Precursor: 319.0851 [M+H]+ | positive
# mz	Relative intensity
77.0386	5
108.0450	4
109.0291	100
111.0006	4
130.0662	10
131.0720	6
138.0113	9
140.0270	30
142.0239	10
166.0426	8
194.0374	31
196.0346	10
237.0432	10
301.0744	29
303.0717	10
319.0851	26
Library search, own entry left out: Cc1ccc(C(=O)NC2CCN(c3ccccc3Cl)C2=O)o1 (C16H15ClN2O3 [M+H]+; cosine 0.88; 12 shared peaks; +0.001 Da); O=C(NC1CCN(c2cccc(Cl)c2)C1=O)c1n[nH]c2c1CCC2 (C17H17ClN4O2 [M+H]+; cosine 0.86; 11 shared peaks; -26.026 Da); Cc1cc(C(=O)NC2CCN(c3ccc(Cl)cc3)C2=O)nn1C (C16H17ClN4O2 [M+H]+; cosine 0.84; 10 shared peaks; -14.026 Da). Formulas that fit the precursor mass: C16H15ClN2O3 (+2.2 ppm), C16H18Cl2F2 (+7.7 ppm), C9H20ClN2O6P (+9.7 ppm), C8H16F2N4O5S (-9.8 ppm); 77 CHNOPSFCl formulas within 10 ppm. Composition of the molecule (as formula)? C16H15ClN2O3. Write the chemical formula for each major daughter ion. 194.0374 C10H9ClNO+, 140.0270 C7H7ClN+, 109.0291 C6H5O2+. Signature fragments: 77.0386 = phenyl. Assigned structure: Cc1ccoc1C(=O)NC1CCN(c2ccccc2Cl)C1=O. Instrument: Bruker timsTOF Pro 2. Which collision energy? 20/40/60 eV combined. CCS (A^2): 170.7.
